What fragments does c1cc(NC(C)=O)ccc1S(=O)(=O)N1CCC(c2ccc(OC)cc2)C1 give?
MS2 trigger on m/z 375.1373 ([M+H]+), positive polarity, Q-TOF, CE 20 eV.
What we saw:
161.0968 100 C11H13O+
176.1070 5 C11H14NO+
178.1229 3 C11H16NO+
198.0227 56 C8H8NO3S+
200.0199 4
215.0490 4
227.0491 15
375.1373 19 C19H23N2O4S+
CCS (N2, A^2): 190.6
